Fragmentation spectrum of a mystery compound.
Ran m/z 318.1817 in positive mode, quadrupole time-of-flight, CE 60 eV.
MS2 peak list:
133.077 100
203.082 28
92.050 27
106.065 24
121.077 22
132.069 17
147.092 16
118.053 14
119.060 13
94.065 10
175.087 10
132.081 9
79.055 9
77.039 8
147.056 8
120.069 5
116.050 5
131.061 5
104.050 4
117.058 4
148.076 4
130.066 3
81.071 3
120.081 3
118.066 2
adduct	[M+H]+
formula	C17H23N3O3
smiles	C1CCC(O)C1CNC(=O)c1ccc2c(c1)NC(=O)CCN2C
name	N-{[(1S,2R)-2-hydroxycyclopentyl]methyl}-1-methyl-4-oxo-2,3,4,5-tetrahydro-1H-1,5-benzodiazepine-7-carboxamide
